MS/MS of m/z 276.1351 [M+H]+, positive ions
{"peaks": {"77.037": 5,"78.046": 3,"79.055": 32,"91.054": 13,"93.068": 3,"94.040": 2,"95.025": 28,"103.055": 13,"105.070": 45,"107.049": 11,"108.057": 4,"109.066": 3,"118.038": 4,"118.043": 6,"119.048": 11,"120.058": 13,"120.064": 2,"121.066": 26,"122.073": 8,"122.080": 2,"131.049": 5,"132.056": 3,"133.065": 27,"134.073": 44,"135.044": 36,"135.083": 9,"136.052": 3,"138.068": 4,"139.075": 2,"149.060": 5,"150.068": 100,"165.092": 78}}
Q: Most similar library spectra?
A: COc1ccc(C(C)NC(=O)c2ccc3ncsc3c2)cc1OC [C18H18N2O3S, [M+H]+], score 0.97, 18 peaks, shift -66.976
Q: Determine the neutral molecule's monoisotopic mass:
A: 275.1270
Q: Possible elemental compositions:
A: C14H17N3O3 (+3.0 ppm), C10H21F3NO2P (+5.9 ppm), C14H17F4N (-6.9 ppm), C9H17F4N3O2 (+7.8 ppm), C14H20ClF2N (+9.4 ppm); 17 CHNOPSFCl formulas within 10 ppm
Q: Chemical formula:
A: C14H17N3O3
Q: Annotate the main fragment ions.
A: 165.092 C10H13O2+; 135.044 C8H7O2+; 105.070 C8H9+
Q: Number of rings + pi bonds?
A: 8
Q: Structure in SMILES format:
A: COc1ccc(CCNC(=O)c2cc[nH]n2)cc1OC
Q: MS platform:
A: Bruker timsTOF Pro 2
Q: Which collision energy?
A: 40 eV
Q: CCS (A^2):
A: 163.7
